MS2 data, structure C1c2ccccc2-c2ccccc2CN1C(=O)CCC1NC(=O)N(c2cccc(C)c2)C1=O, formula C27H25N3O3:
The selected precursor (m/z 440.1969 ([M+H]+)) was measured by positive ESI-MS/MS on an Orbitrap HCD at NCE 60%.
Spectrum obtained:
56.050; 0.051 / 68.049; 0.063 / 82.029; 0.030 / 84.044; 0.766 / 167.086; 0.158 / 178.078; 0.100 / 179.086; 1.000 / 196.112; 0.105
